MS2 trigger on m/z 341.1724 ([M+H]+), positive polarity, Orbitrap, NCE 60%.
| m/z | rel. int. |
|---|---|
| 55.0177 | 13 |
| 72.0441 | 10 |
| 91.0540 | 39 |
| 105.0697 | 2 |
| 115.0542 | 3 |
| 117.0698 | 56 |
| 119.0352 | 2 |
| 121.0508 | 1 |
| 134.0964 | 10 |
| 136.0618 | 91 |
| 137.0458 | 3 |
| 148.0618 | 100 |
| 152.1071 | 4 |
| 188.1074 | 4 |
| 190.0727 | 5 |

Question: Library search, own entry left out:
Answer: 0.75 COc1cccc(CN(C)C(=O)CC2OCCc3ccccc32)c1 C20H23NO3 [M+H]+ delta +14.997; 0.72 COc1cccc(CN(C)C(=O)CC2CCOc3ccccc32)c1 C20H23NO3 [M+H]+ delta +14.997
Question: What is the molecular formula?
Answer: C17H20N6O2
Question: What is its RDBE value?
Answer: 11
Question: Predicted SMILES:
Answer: O=C(CCNc1ncnc2nc[nH]c12)NC(CO)Cc1ccccc1
